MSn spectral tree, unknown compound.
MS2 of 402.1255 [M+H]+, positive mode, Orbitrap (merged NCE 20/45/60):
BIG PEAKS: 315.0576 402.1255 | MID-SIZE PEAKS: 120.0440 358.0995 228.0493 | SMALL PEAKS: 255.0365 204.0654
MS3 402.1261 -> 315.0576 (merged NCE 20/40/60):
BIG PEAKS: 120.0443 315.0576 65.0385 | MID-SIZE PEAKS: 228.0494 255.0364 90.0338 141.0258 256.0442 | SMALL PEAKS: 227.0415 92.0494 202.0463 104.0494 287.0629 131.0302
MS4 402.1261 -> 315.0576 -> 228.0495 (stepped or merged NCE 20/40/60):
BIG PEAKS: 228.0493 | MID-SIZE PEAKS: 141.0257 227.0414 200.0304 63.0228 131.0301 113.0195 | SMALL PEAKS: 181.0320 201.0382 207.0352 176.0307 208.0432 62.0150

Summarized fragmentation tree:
C20H18F2N3O4+ -(C4H9NO)-> C16H9F2N2O3+ -(C3H3O3)-> C13H6F2N2+
Q: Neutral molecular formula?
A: C20H17F2N3O4
Q: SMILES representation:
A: COC(=O)c1ccc2c(=O)n(-c3cc(F)cc(F)c3)c(N3CCOCC3)nc2c1
Q: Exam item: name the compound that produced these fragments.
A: METHYL 3-(3,5-DIFLUOROPHENYL)-2-(MORPHOLIN-4-YL)-4-OXO-3,4-DIHYDROQUINAZOLINE-7-CARBOXYLATE
